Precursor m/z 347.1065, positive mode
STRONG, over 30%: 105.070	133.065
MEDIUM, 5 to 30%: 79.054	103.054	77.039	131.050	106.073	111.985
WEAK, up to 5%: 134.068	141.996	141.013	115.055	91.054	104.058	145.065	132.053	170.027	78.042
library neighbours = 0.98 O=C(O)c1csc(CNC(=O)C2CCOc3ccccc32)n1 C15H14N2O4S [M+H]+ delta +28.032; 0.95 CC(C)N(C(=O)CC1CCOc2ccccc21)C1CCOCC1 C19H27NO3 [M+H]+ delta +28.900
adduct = [M+H]+
neutral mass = 346.0987
formula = C17H18N2O4S
rdbe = 10
smiles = CCOC(=O)c1csc(CNC(=O)C2CCOc3ccccc32)n1
instrument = Bruker timsTOF Pro 2
collision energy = 60 eV
ccs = 181.3
